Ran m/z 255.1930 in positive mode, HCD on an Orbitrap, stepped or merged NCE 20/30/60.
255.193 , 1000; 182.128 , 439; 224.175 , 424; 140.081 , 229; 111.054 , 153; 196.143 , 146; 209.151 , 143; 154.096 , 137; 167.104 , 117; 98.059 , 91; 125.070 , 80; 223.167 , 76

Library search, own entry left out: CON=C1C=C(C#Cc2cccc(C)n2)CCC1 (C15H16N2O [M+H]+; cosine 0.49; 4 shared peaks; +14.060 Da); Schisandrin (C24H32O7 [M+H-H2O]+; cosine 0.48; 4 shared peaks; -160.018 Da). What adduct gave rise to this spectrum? [M+H]+. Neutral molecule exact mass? 254.1855. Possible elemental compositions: C13H25F3O (-0.1 ppm), C11H22N6O (+0.8 ppm), C8H23FN6O2 (-3.7 ppm), C16H24F2 (+4.4 ppm). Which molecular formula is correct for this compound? C11H22N6O. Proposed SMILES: c1(N(C)OC)nc(NCCC)nc(NCCC)n1.
